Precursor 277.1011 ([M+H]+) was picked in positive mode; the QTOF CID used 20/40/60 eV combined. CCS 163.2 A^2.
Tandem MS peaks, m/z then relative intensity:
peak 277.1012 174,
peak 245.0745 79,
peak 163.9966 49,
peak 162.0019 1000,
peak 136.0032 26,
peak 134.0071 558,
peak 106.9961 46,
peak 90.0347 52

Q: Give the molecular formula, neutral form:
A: C14H16N2O2S
Q: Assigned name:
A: 6-(4-methoxypiperidine-1-carbonyl)-1,3-benzothiazole
Q: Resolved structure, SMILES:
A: COC1CCN(C(=O)c2ccc3ncsc3c2)CC1
